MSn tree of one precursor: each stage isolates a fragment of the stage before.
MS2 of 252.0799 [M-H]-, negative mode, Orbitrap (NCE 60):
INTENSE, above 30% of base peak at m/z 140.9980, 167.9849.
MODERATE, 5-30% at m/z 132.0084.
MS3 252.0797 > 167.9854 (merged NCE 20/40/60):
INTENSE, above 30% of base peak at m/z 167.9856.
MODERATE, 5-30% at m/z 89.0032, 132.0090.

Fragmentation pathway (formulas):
C13H15ClNO2- -(C6H12)-> C7H3ClNO2-
Q: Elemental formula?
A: C13H16ClNO2
Q: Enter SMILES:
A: COc1ccc(NC(=O)C2CC2(C)C)cc1Cl
